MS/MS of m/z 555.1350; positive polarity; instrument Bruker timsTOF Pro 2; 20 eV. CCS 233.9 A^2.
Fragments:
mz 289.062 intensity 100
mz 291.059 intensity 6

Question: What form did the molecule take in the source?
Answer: [2M+Na]+
Question: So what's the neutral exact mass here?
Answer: 266.0725
Question: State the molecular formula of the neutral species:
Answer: C12H14N2O3S
